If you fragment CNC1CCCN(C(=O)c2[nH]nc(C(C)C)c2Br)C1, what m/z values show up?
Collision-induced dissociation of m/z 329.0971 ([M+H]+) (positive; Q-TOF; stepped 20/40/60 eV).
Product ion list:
**MAJOR (>30%)** 214.9822 [C7H8BrN2O+]; 298.0549 [C12H17BrN3O+]; 329.0971 [C13H22BrN4O+]
**MODERATE (5-30%)** 84.0812 [C5H10N+]; 171.9637 [C5H5BrN2+]; 199.9588 [C6H5BrN2O+]
**MINOR (<5%)** 244.0084 [C8H11BrN3O+]; 246.0240 [C8H13BrN3O+]
Ion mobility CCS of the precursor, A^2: 170.0
